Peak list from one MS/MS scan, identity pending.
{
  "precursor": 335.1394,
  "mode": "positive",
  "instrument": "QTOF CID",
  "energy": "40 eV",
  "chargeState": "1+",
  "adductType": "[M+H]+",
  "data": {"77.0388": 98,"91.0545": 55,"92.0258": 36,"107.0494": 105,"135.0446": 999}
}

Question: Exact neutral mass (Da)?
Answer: 334.1317
Question: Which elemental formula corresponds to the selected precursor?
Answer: C20H19N2O3+
Question: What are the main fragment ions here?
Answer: 135.0446 C8H7O2+; 107.0494 C7H7O+; 92.0258 C6H4O+; 91.0545 C7H7+; 77.0388 C6H5+
Question: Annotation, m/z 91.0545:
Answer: C7H7+
Question: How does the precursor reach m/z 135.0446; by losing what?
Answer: C12H12N2O
Question: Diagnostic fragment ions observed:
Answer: 135.0446 = methylenedioxybenzyl or methoxybenzoyl; 91.0545 = benzyl/tropylium; 77.0388 = phenyl
Question: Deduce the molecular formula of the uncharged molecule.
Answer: C20H18N2O3
Question: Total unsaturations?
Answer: 13
Question: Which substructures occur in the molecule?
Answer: amide; methoxy; benzene ring; pyridine
Question: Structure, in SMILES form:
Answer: COc1ccc(C(=O)Nc2cccn(Cc3ccccc3)c2=O)cc1
